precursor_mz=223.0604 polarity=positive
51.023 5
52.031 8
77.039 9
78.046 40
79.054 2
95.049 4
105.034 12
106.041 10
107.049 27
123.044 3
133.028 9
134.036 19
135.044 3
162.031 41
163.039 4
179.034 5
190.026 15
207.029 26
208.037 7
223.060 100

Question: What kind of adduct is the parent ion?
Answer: [M+H]+
Question: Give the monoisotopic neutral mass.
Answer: 222.0528
Question: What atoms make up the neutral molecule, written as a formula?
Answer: C11H10O5
Question: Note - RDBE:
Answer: 7
Question: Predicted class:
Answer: Hydroxycoumarins
Question: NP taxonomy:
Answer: Shikimates and Phenylpropanoids / Coumarins
Question: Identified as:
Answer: Fraxidin
Question: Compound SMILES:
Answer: COc1cc2ccc(=O)oc2c(O)c1OC
Question: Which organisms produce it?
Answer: Saposhnikovia divaricata, Salsola laricifolia, Fraxinus ornus, Eurycoma longifolia and 7 more
Question: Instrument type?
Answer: Orbitrap ID-X, MSn scans merged into one pseudo-MS2
Question: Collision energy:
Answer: merged NCE 20/40/45/60
